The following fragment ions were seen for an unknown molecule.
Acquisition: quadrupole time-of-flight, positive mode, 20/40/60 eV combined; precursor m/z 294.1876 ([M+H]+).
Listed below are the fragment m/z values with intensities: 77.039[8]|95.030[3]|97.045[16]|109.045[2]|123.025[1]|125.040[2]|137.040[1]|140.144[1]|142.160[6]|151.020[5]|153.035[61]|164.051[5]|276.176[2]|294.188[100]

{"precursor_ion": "C17H25FNO2+", "diagnostic_ions": "109.045 = fluorobenzyl", "formula": "C17H24FNO2", "rdbe": "6", "smiles": "CC(C)C1(C)CCN(Cc2ccc(F)cc2C(=O)O)CC1", "name": "5-fluoro-2-{[4-methyl-4-(propan-2-yl)piperidin-1-yl]methyl}benzoic acid"}
